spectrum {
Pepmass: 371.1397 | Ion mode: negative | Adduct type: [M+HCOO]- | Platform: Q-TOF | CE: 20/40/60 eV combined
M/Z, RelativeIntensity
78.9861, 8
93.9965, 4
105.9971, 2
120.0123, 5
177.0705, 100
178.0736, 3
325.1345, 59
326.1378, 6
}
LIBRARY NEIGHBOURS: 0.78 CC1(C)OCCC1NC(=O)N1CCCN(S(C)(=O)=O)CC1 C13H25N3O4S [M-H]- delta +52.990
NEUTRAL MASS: 326.1413
CANDIDATE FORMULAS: C12H16F2N8O (-0.1 ppm), C14H22N4O3S (+0.7 ppm), C14H27FO3S2 (+9.0 ppm), C11H26N4O3S2 (-9.6 ppm); 42 CHNOPSFCl formulas within 10 ppm
FORMULA: C14H22N4O3S
NEUTRAL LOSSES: CH2O2 (formic acid from the adduct) to 325.1345
RDBE: 6
SMILES: CC(NC(=O)N1CCCN(S(C)(=O)=O)CC1)c1cccnc1
